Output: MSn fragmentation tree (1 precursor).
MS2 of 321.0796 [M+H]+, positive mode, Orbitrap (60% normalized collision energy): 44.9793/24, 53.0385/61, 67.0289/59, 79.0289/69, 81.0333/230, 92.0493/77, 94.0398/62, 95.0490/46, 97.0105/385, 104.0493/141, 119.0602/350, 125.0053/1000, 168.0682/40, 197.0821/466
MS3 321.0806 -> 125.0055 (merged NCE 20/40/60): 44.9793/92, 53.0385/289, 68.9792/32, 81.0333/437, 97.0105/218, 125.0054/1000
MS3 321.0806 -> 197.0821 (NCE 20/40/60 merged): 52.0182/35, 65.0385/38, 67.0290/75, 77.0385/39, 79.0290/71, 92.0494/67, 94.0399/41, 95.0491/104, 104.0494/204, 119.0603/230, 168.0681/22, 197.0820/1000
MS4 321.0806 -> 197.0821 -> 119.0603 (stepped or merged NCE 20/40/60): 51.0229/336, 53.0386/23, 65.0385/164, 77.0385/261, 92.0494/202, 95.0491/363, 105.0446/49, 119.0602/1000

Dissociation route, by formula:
C17H13N4OS+ -(C11H8N4)-> C6H5OS+
C17H13N4OS+ -(C6H4OS)-> C11H9N4+
FORMULA	C17H12N4OS
SMILES	Oc1ccc(Sc2ccc3nnc(-c4ccccc4)n3n2)cc1
